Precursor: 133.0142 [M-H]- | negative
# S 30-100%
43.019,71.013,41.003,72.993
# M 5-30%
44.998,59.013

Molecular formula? C4H6O5
Formula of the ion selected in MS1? C4H5O5-
Structure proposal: O=C(O)CC(O)C(=O)O
Assigned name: malic acid
Organisms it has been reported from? Vaccinium macrocarpon, Caenorhabditis elegans and 24 more
Which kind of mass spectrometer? Orbitrap ID-X
Which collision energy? NCE 60
